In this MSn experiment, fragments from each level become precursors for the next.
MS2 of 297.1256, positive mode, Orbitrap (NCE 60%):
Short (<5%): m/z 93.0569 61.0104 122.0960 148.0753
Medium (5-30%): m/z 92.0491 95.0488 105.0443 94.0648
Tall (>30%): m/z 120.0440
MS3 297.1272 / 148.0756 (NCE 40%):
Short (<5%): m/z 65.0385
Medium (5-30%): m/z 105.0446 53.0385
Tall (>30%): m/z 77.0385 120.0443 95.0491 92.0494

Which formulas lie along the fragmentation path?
C14H21N2O3S+, minus C5H11NO2S gives C9H10NO+
1. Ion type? [M+H]+
2. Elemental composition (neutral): C14H20N2O3S
3. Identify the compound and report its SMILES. CCN(C(=O)NC(CCSC)C(=O)O)c1ccccc1
